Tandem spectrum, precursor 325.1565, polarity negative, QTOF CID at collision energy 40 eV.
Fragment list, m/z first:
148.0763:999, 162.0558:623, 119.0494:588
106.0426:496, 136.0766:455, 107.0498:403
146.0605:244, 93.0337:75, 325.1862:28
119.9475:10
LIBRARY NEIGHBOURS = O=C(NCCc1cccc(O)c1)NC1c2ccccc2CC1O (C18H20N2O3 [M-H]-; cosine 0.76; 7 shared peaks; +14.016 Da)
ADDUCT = [M-H]-
NEUTRAL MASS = 326.1630
CANDIDATE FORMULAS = C19H22N2O3 (+2.3 ppm), C17H19FN6 (-5.4 ppm), C11H27ClN6OS (-5.5 ppm); 39 CHNOPSFCl formulas within 10 ppm
FORMULA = C19H22N2O3
FRAGMENTS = 162.0558 C9H8NO2-, 148.0763 C9H10NO-, 136.0766 C8H10NO-, 119.0494 C8H7O-, 106.0426 C7H6O-
RDBE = 10
GROUPS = phenol, methoxy, urea, benzene ring
SMILES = COc1ccccc1C1CC1NC(=O)NCCc1cccc(O)c1
